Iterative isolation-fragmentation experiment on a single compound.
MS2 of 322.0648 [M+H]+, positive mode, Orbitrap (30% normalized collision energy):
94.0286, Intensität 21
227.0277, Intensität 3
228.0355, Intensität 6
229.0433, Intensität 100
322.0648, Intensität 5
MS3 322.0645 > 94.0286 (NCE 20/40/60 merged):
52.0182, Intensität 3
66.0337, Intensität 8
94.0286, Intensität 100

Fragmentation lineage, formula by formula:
C17H12N3O2S+ -(C12H8N2OS)-> C5H4NO+
Formula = C17H11N3O2S
Smiles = O=c1c2cc(-c3ccccc3)sc2ncn1N=Cc1ccco1
